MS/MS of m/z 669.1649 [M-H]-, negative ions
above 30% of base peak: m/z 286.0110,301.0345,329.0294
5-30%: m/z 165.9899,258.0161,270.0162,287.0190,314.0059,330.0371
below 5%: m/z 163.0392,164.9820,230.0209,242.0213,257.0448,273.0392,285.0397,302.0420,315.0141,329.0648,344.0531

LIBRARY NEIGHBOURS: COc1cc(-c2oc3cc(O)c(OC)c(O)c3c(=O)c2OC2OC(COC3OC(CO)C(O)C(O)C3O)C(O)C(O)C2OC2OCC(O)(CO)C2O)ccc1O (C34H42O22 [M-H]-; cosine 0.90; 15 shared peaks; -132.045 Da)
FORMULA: C29H34O18
PRECURSOR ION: C29H33O18-
RDBE: 13
CLASS: Flavonoids
NP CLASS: Shikimates and Phenylpropanoids; Flavonoids; Flavonols
SMILES: COc1cc(-c2oc3c(OC)c(O)cc(O)c3c(=O)c2OC2OC(CO)C(O)C(O)C2OC2OC(CO)C(O)C(O)C2O)ccc1O
NAME: Limocitrin 3-O-sophoroside
INSTRUMENT: Orbitrap ID-X
COLLISION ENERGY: NCE 60%
